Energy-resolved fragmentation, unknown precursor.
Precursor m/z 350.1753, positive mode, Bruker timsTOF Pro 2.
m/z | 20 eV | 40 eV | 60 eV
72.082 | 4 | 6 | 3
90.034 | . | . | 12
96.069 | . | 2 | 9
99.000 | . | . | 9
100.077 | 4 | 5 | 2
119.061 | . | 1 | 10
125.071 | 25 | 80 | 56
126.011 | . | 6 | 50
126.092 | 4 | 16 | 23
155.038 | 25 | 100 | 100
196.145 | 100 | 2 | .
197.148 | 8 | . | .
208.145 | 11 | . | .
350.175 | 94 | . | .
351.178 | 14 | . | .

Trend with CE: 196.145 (C10H18N3O+) dominant early, 155.038 (C7H8ClN2+) dominant late.
{"adduct": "[M+H]+", "formula": "C17H24ClN5O", "smiles": "CCN1CCOC(CNc2nccc(C)c2Cl)C1c1ccnn1C"}
